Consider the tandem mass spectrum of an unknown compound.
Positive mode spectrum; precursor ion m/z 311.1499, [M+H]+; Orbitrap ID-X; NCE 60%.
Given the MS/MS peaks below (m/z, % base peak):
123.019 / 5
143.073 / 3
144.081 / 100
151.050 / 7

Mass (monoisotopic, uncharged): 310.1430. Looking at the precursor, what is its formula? C17H19N4O2+. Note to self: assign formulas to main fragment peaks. 151.050 C7H7N2O2+, 144.081 C10H10N+, 123.019 C5H3N2O2+. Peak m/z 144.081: C10H10N+. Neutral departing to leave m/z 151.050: C10H12N2. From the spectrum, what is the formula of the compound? C17H18N4O2. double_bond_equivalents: 11. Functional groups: amide, benzene ring, indole, pyrazole. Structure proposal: n1cc(C(=O)NCc2ccc3[nH]c(C)cc3c2)c2n1CCCO2.
